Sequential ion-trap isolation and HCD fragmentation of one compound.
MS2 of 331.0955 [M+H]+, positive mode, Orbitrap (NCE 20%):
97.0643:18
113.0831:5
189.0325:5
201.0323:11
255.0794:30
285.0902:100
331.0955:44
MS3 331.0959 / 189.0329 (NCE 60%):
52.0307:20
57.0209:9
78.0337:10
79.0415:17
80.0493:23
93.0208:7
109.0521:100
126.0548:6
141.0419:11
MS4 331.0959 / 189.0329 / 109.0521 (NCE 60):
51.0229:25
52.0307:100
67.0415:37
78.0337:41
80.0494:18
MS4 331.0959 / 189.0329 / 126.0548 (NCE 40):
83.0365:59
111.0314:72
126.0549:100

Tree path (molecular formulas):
C13H19N2O6S+, minus C7H10O3 gives C6H9N2O3S+, minus H2NO2S gives C6H7NO+
C13H19N2O6S+, minus C7H10O3 gives C6H9N2O3S+, minus HNOS gives C6H8NO2+
1. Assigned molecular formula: C13H18N2O6S
2. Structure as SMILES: COc1cncc(S(=O)(=O)NCC2(C(=O)O)CCOCC2)c1
